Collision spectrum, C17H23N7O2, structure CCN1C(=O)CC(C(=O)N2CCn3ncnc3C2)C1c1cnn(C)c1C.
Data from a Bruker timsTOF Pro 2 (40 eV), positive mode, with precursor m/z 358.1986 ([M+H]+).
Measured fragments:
Major (30-100%): 109.0763 135.0923 152.1185 161.0714 163.0870 206.1293 234.1243
Moderate (5-30%): 125.0825 133.0764 138.0550 149.0716 151.0619 262.1301
Minor (0-5%): 110.0348 110.0603 123.0674
